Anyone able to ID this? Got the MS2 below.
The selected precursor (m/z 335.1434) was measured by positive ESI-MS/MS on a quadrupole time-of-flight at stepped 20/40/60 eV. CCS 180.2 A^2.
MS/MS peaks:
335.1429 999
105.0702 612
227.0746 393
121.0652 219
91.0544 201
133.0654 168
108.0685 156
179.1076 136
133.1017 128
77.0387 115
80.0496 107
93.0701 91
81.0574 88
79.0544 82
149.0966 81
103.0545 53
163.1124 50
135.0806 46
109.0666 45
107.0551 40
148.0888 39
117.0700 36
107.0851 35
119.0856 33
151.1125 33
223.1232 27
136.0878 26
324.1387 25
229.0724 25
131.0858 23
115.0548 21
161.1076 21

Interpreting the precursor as [M+H]+ gives M = 335.1434 - 1.0073, i.e. 334.1361 Da.
Elemental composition C17H22N2O3S (+3.0 ppm, RDBE 8), picked from 62 formulas within 10 ppm.
Here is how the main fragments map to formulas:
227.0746 C11H15O3S+, loss of C6H8N2
121.0652 C8H9O+, loss of C9H14N2O2S
108.0685 C6H8N2+, loss of C11H15O3S
105.0702 C8H9+, loss of C9H14N2O3S
91.0544 C7H7+, loss of C10H16N2O3S; benzyl/tropylium
Here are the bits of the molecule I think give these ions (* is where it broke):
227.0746 *S(=O)(=O)c1cc(C(C)C)c(C)cc1OC
121.0652 *c1cc(*)c(OC)cc1C
108.0685 *Nc1cccc(C)n1
This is 2-methoxy-4-methyl-N-(6-methylpyridin-2-yl)-5-(propan-2-yl)benzene-1-sulfonamide (C17H22N2O3S): COc1cc(C)c(C(C)C)cc1S(=O)(=O)Nc1cccc(C)n1
